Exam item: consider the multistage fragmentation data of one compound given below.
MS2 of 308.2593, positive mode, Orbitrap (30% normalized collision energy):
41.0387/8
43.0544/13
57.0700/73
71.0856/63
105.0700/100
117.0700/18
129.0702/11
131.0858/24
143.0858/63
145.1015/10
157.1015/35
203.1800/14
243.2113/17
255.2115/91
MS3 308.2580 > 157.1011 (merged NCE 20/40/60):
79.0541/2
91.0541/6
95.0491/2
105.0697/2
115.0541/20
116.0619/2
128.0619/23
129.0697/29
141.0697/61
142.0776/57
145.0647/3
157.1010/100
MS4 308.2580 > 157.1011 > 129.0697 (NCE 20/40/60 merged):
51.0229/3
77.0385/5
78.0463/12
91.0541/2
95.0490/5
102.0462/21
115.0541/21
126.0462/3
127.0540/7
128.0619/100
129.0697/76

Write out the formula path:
C19H34NO2+ -(C7H21NO2)-> C12H13+ -(C2H4)-> C10H9+
{"adduct": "[M+H]+", "formula": "C19H33NO2", "class": "Organic nitrogen compounds > Organonitrogen compounds > Amines", "name": "Fingolimod", "smiles": "CCCCCCCCc1ccc(CCC(N)(CO)CO)cc1"}
